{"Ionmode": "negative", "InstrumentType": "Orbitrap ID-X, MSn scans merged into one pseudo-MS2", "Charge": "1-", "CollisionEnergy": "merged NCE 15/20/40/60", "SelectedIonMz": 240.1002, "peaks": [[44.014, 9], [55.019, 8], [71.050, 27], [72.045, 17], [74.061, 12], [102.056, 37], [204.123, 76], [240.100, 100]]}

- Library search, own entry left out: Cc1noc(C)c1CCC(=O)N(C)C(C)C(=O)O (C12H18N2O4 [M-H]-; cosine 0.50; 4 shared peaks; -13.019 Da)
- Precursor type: [M+Cl]-
- Possible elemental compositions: C9H19NO4 (-3.0 ppm), C10H20FNS (+3.7 ppm)
- Proposed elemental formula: C9H19NO4
- Best-matching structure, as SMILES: CC(C)(CO)C(O)C(=O)NCCCO
